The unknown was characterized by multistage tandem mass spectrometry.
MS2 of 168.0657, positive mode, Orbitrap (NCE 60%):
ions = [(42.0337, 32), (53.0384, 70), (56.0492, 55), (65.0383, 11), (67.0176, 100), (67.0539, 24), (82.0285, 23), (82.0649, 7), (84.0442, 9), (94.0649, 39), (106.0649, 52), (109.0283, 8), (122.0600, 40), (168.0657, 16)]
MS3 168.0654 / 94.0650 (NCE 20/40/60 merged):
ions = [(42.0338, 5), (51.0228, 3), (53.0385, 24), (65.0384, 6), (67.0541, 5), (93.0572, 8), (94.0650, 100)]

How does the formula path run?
C8H10NO3+, minus C2H2O3 gives C6H8N+
Adduct: [M+H]+
Formula: C8H9NO3
Smiles: n1(C)cc(C(=O)O)c(=O)cc1C
